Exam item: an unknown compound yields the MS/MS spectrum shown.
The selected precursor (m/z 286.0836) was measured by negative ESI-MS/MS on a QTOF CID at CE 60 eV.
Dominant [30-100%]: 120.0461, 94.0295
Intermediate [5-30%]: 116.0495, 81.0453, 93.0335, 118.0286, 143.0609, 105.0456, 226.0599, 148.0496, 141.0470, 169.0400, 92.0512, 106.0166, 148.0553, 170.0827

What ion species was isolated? [M-H]-. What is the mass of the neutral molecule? 287.0906. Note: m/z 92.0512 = C6H6N-. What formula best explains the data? C14H13N3O4. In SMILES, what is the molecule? Cc1ccc(C(=O)N2CCc3occc3C2C(=O)O)nn1. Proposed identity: 5-(6-methylpyridazine-3-carbonyl)-4H,5H,6H,7H-furo[3,2-c]pyridine-4-carboxylic acid.
